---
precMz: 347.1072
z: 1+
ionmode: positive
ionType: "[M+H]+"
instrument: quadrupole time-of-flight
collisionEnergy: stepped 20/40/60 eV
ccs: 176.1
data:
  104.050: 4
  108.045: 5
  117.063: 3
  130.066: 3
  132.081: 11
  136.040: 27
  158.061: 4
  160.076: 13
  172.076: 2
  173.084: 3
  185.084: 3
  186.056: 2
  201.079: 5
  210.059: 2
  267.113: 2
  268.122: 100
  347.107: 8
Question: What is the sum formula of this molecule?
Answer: C17H18N2O4S
Question: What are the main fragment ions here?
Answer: 268.122 C16H16N2O2+; 160.076 C10H10NO+; 136.040 C7H6NO2+
Question: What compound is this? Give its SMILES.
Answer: CS(=O)(=O)c1cccc2c1N(C(=O)c1cc(C3CC3)no1)CCC2
Question: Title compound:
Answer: 1-(3-cyclopropyl-1,2-oxazole-5-carbonyl)-8-methanesulfonyl-1,2,3,4-tetrahydroquinoline
